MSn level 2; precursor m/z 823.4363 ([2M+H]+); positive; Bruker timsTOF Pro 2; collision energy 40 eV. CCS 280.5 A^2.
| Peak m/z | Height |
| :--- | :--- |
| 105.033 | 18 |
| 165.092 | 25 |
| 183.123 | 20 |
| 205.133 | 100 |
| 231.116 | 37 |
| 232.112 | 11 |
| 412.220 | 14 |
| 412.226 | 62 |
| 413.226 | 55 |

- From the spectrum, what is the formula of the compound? C23H29N3O4
- Groups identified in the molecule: amide; methoxy; urea; benzene ring; piperidine
- Predicted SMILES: COc1ccc(CCNC(=O)NC2CCN(C(=O)c3ccccc3)CC2)cc1OC
